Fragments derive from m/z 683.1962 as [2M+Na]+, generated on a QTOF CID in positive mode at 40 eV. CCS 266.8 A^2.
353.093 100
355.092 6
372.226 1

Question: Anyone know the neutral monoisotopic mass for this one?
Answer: 330.1038
Question: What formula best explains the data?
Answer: C17H18N2O3S
